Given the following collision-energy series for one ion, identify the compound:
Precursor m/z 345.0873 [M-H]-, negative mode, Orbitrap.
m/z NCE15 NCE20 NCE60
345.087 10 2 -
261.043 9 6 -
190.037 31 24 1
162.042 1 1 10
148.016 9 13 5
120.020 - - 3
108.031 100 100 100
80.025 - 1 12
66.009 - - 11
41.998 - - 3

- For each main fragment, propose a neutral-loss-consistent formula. 190.037 C7H4N5O2-; 162.042 C6H4N5O-; 108.031 C3H2N5-; 66.009 C2N3-
- Identify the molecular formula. C15H15ClN6O2
- Structure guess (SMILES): C(c1ccc(Cl)cc1)N(C)C(=O)CCc1nc(-c2ncn[nH]2)no1
